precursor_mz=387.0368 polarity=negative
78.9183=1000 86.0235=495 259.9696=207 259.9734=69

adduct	[M-H]-
formula	C15H18BrFN2O4
fragments	259.9696 C12H7BrNO-, 86.0235 C3H4NO2-, 78.9183 Br-
diagnostic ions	78.9183 = bromide
smiles	CN(CC(=O)O)CC1CN(C(=O)c2cc(Br)ccc2F)CCO1
instrument	Bruker timsTOF Pro 2
collision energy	40 eV
ccs	176.6
